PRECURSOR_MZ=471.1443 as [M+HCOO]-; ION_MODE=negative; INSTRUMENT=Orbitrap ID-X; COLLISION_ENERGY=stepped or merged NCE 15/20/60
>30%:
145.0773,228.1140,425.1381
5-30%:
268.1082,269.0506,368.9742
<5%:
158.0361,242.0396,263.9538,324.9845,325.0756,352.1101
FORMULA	C22H23ClN4O3
SMILES	COc1ccc(NC(=O)Cn2c(Nc3cc(C)cc(C)c3)nc(C)cc2=O)cc1Cl
